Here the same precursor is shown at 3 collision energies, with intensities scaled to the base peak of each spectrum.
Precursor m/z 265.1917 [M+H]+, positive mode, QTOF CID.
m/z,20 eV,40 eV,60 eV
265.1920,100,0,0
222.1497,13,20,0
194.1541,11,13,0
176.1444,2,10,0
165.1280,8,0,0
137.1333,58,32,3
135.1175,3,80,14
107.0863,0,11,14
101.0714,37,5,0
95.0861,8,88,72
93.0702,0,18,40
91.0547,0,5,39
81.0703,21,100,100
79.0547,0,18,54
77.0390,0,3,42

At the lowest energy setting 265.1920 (C15H25N2O2+) is the base peak; at the highest, 81.0703 (C6H9+) is.
Question: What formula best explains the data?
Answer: C15H24N2O2
Question: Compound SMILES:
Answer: CN1CN(C(=O)C2CCC3CCCCC3C2)CC1=O
Question: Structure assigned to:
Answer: 1-(decahydronaphthalene-2-carbonyl)-3-methylimidazolidin-4-one
